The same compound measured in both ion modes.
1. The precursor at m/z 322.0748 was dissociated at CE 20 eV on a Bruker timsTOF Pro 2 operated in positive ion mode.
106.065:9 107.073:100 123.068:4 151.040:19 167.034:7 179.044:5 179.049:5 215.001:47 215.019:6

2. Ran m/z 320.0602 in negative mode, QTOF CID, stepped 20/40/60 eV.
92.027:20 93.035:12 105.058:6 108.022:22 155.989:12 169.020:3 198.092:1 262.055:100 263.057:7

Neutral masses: 321.0675 from 322.0748 as [M+H]+, 321.0675 from 320.0602 as [M-H]-.
1. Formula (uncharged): C15H15NO5S
2. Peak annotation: from the [M-H]- precursor, 262.055 C13H12NO3S-, 155.989 C6H4O3S-, 105.058 C7H7N-, 93.035 C6H5O-, 92.027 C6H4O-
3. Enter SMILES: S(=O)(=O)(Nc1cccc(C)c1)c1ccc(OCC(=O)O)cc1
4. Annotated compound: 2-{4-[(3-methylphenyl)sulfamoyl]phenoxy}acetic acid
